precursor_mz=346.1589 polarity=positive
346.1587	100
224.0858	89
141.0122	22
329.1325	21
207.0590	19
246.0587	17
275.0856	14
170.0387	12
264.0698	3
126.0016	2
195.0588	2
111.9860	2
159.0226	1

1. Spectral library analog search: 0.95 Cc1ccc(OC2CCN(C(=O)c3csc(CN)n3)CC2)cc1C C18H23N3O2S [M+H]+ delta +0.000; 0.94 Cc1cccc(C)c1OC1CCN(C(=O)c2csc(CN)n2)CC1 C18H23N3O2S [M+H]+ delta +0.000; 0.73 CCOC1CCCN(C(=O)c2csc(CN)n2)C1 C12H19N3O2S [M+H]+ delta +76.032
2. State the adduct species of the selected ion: [M+H]+
3. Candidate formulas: C18H23N3O2S (+1.5 ppm), C12H26Cl2FN5O (+5.2 ppm), C13H29FNO4PS (-6.6 ppm), C12H23ClF3N5O (-7.8 ppm); 58 CHNOPSFCl formulas within 10 ppm
4. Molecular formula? C18H23N3O2S
5. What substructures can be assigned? amide, primary amine, benzene ring, piperidine, thiazole
6. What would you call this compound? 1-{4-[4-(2,5-dimethylphenoxy)piperidine-1-carbonyl]-1,3-thiazol-2-yl}methanamine
7. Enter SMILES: Cc1ccc(C)c(OC2CCN(C(=O)c3csc(CN)n3)CC2)c1
8. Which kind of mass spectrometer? Bruker timsTOF Pro 2
9. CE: 20 eV
10. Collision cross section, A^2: 188.2
